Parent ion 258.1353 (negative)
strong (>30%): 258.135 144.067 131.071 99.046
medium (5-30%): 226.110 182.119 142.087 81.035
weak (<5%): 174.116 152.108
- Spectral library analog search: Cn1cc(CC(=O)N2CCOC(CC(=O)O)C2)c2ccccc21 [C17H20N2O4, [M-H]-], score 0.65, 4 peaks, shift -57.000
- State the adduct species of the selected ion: [M-H]-
- Write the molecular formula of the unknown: C12H21NO5
- Top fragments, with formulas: 144.067 C6H10NO3-; 131.071 C6H11O3-; 99.046 C5H7O2-
- Canonical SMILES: COC(C)(C)CC(=O)N1CCOC(CC(=O)O)C1
- Instrument: Bruker timsTOF Pro 2
- Collision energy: 20 eV
- CCS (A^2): 161.5
